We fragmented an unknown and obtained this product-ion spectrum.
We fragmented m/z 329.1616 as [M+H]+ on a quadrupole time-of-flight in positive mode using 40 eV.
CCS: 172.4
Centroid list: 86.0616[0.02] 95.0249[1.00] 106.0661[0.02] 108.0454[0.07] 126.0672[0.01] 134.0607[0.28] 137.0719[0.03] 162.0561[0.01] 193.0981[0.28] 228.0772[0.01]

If [M+H]+ is correct, the neutral compound is 329.1616 - 1.0073 = 328.1543 Da.
Considering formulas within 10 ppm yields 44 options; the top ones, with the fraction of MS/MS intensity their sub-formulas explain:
C10H20N10OS +0.3 ppm, 100%
C17H20N4O3 +2.4 ppm, 100%
C15H25N2O4P -2.7 ppm, 100%
C12H21ClN8O +5.0 ppm, 100%
Tie-break: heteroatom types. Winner C17H20N4O3 (+2.4 ppm, RDBE 10); runner-up C10H20N10OS needs more element kinds.
Going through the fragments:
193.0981 C10H13N2O2+, loss of C7H8N2O
134.0607 C8H8NO+, loss of C9H13N3O2
108.0454 C6H6NO+, loss of C11H15N3O2
95.0249 C4H3N2O+, loss of C13H18N2O2
Bond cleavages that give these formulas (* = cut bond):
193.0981 *N1CC(C(=O)NC)Oc2ccccc21
134.0607 *C1CN(*)c2ccccc2O1
95.0249 *C(=O)c1ccnn1*
Our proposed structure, CNC(=O)C1CN(C(=O)c2ccnn2C(C)C)c2ccccc2O1, matches the formula C17H20N4O3.
